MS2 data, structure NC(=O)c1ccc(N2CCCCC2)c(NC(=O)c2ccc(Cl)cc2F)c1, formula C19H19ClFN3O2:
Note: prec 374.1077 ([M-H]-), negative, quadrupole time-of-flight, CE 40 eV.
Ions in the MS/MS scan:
peak 244.109 / 23 <C13H14N3O2->
peak 128.992 / 100 <C6H3ClF->
peak 108.985 / 30 <C6H2Cl->
Ion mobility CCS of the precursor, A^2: 190.8
